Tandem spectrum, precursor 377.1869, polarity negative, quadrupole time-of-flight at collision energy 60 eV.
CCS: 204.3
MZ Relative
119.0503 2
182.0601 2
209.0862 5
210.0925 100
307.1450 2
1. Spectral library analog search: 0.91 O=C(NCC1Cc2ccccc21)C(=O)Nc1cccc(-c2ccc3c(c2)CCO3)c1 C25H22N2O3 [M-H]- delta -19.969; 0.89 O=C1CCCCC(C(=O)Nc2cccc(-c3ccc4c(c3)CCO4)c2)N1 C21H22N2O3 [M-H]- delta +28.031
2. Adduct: [M-H]-
3. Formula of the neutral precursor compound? C23H26N2O3
4. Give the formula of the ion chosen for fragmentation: C23H25N2O3-
5. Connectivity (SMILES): CCCC(=O)N1CCCC1C(=O)Nc1cccc(-c2ccc3c(c2)CCO3)c1
